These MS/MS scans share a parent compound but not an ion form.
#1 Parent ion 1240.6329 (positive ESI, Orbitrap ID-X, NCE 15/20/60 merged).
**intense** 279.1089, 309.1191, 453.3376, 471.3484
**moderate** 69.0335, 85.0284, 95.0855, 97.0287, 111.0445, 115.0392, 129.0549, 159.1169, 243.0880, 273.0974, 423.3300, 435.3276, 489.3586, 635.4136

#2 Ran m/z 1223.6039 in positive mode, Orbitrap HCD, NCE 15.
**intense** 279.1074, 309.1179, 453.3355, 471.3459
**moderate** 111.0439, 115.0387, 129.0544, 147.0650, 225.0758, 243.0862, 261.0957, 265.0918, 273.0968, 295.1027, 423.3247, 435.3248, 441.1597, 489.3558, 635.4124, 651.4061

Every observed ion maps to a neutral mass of 1222.5991 from 1240.6329 as [M+NH4]+; 1222.5966 from 1223.6039 as [M+H]+.
1. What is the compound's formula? C58H94O27
2. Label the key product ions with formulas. from the [M+NH4]+ precursor, 309.1191 C12H21O9+, 279.1089 C11H19O8+, 273.0974 C12H17O7+, 243.0880 C11H15O6+, 115.0392 C5H7O3+
3. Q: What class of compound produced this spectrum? Prenol lipids
4. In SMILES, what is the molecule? CC1OC(OC2C(OC(=O)C34CCC(C)(C)CC3C3=CCC5C6(C)CC(O)C(OC7OC(CO)C(O)C(O)C7O)C(C)(CO)C6CCC5(C)C3(C)CC4)OC(CO)C(O)C2O)C(O)C(OC2OCC(O)(CO)C2O)C1OC1OCC(O)C(O)C1O
5. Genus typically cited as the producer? Polygala
